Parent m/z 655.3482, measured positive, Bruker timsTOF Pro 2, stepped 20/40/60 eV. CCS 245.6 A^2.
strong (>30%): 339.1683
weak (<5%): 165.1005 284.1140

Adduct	[2M+Na]+
Formula	C18H24N2O3
Fragments	339.1683 C18H24N2NaO3+
Groups	amide; benzene ring
Smiles	CN(C(=O)c1ccccc1OCC1CC1)C1(C(N)=O)CCCC1
Name	N-(1-carbamoylcyclopentyl)-2-(cyclopropylmethoxy)-N-methylbenzamide
